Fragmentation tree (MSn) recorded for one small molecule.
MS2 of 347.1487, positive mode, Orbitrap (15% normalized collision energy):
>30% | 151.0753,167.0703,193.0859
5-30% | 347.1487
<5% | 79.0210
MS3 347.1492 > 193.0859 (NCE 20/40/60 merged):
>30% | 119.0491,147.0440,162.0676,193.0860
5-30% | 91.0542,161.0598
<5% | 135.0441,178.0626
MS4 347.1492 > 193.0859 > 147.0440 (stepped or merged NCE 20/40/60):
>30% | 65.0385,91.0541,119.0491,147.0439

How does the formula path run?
C19H23O6+ -(C8H10O3)-> C11H13O3+ -(C2H6O)-> C9H7O2+
{"adduct": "[M+H]+", "formula": "C19H22O6", "class": "Flavans", "smiles": "COc1cc(C2Oc3cc(OC)cc(OC)c3CC2O)ccc1OC", "name": "Catechin tetramethylether"}
